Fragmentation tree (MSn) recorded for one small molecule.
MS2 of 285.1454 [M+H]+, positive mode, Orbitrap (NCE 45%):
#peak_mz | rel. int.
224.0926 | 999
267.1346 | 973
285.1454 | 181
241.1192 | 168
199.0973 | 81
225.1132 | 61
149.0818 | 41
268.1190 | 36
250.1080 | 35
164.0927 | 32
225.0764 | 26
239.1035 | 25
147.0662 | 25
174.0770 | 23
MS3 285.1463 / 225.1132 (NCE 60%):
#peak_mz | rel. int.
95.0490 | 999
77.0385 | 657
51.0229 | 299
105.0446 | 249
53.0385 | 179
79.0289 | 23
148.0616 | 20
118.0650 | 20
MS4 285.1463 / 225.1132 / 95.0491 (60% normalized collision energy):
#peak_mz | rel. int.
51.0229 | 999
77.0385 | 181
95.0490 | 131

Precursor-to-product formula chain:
C14H17N6O+, minus CH4N2O gives C13H13N4+
{"formula": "C14H16N6O", "smiles": "Cn1ncc2c(Nc3ccccc3)nc(NCCO)nc21"}
